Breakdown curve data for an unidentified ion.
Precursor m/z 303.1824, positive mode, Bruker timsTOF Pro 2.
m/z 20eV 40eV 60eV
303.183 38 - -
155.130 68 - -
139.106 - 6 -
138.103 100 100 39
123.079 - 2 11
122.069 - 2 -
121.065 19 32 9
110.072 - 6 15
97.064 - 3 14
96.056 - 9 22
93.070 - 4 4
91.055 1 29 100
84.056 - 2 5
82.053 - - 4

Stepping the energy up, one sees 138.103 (C7H12N3+) lose its lead to 91.055 (C7H7+).
Ion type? [M+H]+
List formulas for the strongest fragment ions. 155.130 C7H15N4+; 138.103 C7H12N3+; 123.079 C8H11O+; 121.065 C8H9O+; 97.064 C6H9O+; 96.056 C4H6N3+; 91.055 C7H7+
So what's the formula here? C16H22N4O2
Structure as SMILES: COc1ccccc1CC(=O)NC(c1nnc(C)[nH]1)C(C)C
